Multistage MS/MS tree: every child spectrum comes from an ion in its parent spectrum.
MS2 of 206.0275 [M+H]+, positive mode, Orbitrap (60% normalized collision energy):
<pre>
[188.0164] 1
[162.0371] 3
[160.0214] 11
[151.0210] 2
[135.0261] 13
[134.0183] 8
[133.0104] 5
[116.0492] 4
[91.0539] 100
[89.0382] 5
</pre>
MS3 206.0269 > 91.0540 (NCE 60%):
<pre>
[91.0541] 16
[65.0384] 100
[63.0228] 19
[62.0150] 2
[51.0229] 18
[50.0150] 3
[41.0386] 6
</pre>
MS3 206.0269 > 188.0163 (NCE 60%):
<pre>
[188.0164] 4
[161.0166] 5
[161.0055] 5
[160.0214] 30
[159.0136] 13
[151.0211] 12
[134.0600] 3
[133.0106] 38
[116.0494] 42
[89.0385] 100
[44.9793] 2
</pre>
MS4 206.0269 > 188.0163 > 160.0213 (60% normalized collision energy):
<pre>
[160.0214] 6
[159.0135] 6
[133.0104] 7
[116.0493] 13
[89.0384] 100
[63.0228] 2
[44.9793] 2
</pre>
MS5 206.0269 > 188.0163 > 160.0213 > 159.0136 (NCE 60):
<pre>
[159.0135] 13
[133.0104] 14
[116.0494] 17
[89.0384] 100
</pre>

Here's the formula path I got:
C10H8NO2S+ -(H2O)-> C10H6NOS+ -(CO)-> C9H6NS+ -(H)-> C9H5NS+
Formula: C10H7NO2S
Smiles: O=C(O)c1cccc(-c2cscn2)c1
Name: 3-(1,3-thiazol-4-yl)benzoic acid
